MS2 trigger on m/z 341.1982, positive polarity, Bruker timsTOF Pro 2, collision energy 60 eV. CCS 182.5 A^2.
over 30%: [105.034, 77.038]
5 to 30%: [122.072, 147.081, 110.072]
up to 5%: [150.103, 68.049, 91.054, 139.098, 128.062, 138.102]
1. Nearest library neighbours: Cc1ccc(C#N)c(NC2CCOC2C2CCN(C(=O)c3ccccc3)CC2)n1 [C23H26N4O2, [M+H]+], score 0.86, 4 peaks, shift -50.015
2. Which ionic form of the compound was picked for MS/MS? [M+H]+
3. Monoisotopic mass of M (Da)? 340.1899
4. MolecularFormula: C19H24N4O2
5. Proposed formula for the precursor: C19H25N4O2+
6. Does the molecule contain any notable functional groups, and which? amide; benzene ring
7. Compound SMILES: Cn1c(CNC(=O)C2(c3ccccc3)CCCO2)nnc1C1CCC1
8. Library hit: N-[(5-cyclobutyl-4-methyl-4H-1,2,4-triazol-3-yl)methyl]-2-phenyloxolane-2-carboxamide
